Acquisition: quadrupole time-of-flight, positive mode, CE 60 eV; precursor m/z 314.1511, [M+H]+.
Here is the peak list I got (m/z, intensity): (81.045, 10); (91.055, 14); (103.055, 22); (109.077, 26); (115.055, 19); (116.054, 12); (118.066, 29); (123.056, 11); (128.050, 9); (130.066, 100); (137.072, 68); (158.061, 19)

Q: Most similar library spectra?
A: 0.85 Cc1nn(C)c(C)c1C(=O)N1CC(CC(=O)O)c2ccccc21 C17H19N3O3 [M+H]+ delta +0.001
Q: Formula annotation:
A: C17H19N3O3
Q: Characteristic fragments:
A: 91.055 = benzyl/tropylium
Q: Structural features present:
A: carboxylic acid, amide, benzene ring, pyrazole
Q: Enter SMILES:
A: CCc1cc(C(=O)N2CC(CC(=O)O)c3ccccc32)n(C)n1
